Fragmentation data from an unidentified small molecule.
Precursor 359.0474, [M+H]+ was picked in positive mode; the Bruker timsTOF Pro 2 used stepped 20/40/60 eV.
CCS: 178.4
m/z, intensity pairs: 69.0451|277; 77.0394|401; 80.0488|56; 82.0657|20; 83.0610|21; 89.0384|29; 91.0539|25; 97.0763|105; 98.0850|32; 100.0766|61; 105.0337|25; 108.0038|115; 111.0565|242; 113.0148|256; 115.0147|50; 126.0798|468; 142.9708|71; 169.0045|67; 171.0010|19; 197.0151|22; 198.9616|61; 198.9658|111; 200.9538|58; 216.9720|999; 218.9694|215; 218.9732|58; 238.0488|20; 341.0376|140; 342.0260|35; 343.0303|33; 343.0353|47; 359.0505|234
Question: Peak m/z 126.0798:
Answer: C6H10N2O+
Question: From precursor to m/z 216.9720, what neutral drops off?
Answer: C6H10N2O2
Question: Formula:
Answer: C14H15ClN2O5S
Question: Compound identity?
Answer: 3-chloro-5-[(5-ethyl-3-methyl-1,2-oxazol-4-yl)sulfamoyl]-2-methylbenzoic acid
Question: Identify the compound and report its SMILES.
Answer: CCc1onc(C)c1NS(=O)(=O)c1cc(Cl)c(C)c(C(=O)O)c1
